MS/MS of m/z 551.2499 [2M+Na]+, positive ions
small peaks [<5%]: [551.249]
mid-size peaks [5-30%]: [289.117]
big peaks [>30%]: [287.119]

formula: C14H20N2OS
rdbe: 6
instrument: Bruker timsTOF Pro 2
collision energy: 20/40/60 eV combined
ccs: 246.9
